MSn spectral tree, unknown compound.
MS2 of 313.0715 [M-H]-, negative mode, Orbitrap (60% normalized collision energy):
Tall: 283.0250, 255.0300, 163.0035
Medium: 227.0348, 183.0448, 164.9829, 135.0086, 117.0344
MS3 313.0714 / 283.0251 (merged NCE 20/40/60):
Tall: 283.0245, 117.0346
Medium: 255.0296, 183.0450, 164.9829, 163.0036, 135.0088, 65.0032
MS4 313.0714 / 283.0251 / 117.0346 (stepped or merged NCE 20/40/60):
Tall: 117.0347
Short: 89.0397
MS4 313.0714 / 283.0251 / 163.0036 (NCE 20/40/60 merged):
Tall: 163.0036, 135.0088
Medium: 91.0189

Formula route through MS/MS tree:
C17H13O6-, minus C2H6 gives C15H7O6-, minus C7H4O2 gives C8H3O4-
1. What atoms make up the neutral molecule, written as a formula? C17H14O6
2. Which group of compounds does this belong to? Phenylpropanoids and polyketides / Flavonoids
3. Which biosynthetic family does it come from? Shikimates and Phenylpropanoids > Flavonoids > Flavones
4. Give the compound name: Pectolinarigenin
5. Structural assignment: COc1ccc(-c2cc(=O)c3c(O)c(OC)c(O)cc3o2)cc1
6. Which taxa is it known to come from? Cirsium japonicum, Millingtonia hortensis, Schkuhria pinnata and 35 more
